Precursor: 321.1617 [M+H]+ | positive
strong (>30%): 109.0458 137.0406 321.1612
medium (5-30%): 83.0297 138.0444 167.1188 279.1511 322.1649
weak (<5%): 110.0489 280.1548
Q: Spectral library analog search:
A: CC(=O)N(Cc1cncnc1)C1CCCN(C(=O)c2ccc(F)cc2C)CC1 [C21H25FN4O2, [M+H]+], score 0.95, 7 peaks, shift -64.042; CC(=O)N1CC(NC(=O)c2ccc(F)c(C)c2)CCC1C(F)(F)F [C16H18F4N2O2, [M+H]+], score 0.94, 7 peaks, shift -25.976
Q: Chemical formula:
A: C17H21FN2O3
Q: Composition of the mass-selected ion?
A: C17H22FN2O3+
Q: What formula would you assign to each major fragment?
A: 279.1511 C15H20FN2O2+; 137.0406 C8H6FO+; 109.0458 C7H6F+
Q: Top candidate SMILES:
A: CC(=O)N1CCOC2CCN(C(=O)c3ccc(F)c(C)c3)CC21
Q: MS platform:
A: Bruker timsTOF Pro 2
Q: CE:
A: stepped 20/40/60 eV
Q: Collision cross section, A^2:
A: 171.1
